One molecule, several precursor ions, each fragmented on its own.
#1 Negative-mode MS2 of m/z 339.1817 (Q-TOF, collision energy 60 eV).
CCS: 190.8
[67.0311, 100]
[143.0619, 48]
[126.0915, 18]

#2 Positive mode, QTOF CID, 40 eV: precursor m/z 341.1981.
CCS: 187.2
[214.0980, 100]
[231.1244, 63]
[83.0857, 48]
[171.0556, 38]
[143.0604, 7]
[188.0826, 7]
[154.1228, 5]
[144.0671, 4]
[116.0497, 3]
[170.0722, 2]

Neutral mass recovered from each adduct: 340.1890 from 339.1817 as [M-H]-, 340.1908 from 341.1981 as [M+H]+.
- From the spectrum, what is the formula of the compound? C19H24N4O2
- Can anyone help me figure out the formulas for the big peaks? from the [M-H]- precursor, 143.0619 C9H7N2-, 126.0915 C7H12NO-, 67.0311 C3H3N2-
- Molecule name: N-(2-{[3-(1H-imidazol-1-yl)phenyl]formamido}ethyl)cyclohexanecarboxamide
- Deduced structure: O=C(NCCNC(=O)C1CCCCC1)c1cccc(-n2ccnc2)c1
